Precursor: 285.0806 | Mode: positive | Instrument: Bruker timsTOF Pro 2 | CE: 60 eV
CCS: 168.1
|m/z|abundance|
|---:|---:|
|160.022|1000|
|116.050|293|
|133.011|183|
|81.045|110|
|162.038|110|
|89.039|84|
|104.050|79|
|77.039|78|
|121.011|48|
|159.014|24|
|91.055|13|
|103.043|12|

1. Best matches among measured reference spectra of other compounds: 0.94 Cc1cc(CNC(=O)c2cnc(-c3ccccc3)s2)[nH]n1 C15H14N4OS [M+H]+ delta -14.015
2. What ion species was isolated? [M+H]+
3. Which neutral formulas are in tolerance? C14H12N4OS (+0.5 ppm), C10H17FO6S (+1.2 ppm), C9H12F4N4S (+5.1 ppm), C11H10F6N2 (-5.3 ppm); 40 CHNOPSFCl formulas within 10 ppm
4. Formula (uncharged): C14H12N4OS
5. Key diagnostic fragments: 77.039 = phenyl
6. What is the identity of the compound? 2-phenyl-N-[(1H-pyrazol-3-yl)methyl]-1,3-thiazole-5-carboxamide
7. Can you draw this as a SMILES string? O=C(NCc1cc[nH]n1)c1cnc(-c2ccccc2)s1
